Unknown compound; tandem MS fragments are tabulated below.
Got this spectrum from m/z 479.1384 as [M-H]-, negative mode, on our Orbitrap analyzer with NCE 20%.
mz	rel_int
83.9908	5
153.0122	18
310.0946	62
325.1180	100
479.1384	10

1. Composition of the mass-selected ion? C24H23N4O5S-
2. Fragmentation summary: 325.1180 C18H17N2O4-; 310.0946 C17H14N2O4-; 153.0122 C6H5N2OS-; 83.9908 C3H2NS-
3. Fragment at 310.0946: C17H14N2O4-
4. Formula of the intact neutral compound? C24H24N4O5S
5. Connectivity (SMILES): COc1cc(Oc2ccnc3cc(OC)c(OC)cc23)ccc1NC(=O)NC(C)c1nccs1
